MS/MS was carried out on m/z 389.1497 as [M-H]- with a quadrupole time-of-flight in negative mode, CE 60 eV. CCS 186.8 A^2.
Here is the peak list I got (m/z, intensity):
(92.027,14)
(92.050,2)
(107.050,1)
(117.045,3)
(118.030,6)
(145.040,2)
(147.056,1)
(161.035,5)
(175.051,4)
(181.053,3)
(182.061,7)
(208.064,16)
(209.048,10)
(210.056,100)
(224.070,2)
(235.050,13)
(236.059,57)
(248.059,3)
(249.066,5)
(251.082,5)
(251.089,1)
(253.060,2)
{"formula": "C23H22N2O4", "groups": "amide, phenol, methoxy, benzene ring", "smiles": "COc1ccc(C(=O)Nc2ccccc2C(=O)NCCc2ccc(O)cc2)cc1"}
